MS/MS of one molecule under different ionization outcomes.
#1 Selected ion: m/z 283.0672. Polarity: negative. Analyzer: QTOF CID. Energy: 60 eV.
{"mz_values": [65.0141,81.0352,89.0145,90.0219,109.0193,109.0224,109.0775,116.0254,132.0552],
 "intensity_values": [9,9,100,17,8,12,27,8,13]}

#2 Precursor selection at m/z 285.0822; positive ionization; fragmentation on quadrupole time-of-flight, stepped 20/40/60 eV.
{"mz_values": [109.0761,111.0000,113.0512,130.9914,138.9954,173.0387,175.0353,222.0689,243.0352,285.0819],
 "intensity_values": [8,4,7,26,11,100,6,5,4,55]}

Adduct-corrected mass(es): 284.0745 from 283.0672 as [M-H]-; 284.0749 from 285.0822 as [M+H]+.
Q: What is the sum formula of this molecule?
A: C11H13FN4O2S
Q: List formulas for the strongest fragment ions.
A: from the [M+H]+ precursor, 173.0387 C6H9N2O2S+; 138.9954 C5H3N2OS+; 130.9914 C3H3N2O2S+; 113.0512 C5H6FN2+; 109.0761 C6H9N2+
Q: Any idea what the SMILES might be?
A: CC(C)n1cnc(S(=O)(=O)Nc2ncccc2F)c1
